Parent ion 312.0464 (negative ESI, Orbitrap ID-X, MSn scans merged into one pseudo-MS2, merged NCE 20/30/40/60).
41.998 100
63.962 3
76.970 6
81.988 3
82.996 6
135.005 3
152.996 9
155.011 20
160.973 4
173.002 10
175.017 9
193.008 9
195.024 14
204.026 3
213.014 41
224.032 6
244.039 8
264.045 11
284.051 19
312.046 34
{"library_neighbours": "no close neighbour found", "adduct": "[M-H]-", "candidate_formulas": "C12H9F6NO2 (-0.2 ppm), C13H16NO4PS (-0.3 ppm), C8H16F4NO3PS (+3.9 ppm), C7H13ClFN7O2S (+4.1 ppm), C15H11N3O3S (+5.0 ppm); 37 CHNOPSFCl formulas within 5 ppm", "formula": "C12H9F6NO2", "fragments": "284.051 C11H8F6NO-; 264.045 C11H7F5NO-; 213.014 C8H3F6-; 195.024 C8H4F5-; 175.017 C8H3F4-; 173.002 C8HF4-; 155.011 C8H2F3-; 41.998 CNO-", "diagnostic_ions": "41.998 = cyanate", "groups": "carbamate, benzene ring, trifluoromethyl", "smiles": "CC1NC(=O)OC1c1cc(C(F)(F)F)cc(C(F)(F)F)c1"}
